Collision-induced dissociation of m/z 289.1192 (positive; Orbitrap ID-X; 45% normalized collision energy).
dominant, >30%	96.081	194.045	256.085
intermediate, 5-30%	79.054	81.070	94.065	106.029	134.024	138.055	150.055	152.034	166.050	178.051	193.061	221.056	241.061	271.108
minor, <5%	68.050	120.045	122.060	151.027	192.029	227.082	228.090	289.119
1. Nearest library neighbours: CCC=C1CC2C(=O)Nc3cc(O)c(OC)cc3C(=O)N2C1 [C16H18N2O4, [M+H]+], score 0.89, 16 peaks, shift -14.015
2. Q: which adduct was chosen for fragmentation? [M+H]+
3. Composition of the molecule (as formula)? C15H16N2O4
4. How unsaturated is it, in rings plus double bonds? 9
5. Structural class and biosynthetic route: Alkaloids / Anthranilic acid alkaloids
6. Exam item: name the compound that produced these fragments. Oxotomaymycin
7. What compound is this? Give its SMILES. CC=C1CC2C(=O)Nc3cc(O)c(OC)cc3C(=O)N2C1
